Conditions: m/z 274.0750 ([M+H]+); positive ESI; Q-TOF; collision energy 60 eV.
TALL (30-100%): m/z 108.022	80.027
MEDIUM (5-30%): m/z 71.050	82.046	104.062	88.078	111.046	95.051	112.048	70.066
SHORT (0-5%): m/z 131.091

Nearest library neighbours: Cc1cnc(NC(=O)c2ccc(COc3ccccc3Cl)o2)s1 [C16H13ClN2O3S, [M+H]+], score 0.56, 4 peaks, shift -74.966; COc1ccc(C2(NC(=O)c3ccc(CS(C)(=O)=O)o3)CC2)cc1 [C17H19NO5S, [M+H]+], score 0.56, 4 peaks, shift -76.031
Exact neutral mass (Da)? 273.0671
Formulas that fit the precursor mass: C6H14Cl2FN7 (+2.0 ppm), C11H15NO5S (+2.3 ppm), C7H6F3N9 (-7.7 ppm), C10H18Cl2FNO2 (-7.8 ppm), C10H16N3O2PS (-8.6 ppm); 31 CHNOPSFCl formulas within 10 ppm
Give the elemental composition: C11H15NO5S
SMILES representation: COc1cccc(O)c1S(=O)(=O)NC1CCOC1
